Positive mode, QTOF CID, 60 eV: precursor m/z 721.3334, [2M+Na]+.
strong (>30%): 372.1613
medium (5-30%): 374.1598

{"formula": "C19H27NO3S", "precursor_ion": "C38H54N2NaO6S2+", "rdbe": "7"}
